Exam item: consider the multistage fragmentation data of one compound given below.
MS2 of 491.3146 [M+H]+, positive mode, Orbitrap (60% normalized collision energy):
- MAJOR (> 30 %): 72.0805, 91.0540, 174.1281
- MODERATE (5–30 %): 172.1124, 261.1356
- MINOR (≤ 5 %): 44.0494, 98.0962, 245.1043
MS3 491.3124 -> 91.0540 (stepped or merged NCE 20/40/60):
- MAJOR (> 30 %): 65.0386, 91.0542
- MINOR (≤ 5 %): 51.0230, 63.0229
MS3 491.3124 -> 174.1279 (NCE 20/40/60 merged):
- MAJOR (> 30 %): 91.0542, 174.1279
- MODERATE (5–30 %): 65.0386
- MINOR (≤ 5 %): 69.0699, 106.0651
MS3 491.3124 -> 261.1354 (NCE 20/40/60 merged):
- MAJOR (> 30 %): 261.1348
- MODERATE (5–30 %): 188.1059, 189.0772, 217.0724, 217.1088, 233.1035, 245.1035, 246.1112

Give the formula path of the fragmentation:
C28H39N6O2+ -(C21H32N6O2)-> C7H7+
C28H39N6O2+ -(C16H23N5O2)-> C12H16N+
C28H39N6O2+ -(C15H22N2)-> C13H17N4O2+
1. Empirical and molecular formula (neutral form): C28H38N6O2
2. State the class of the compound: Benzylpiperidines
3. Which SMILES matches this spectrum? COc1cc2nc(N3CCCN(C)CC3)nc(NC3CCN(Cc4ccccc4)CC3)c2cc1OC
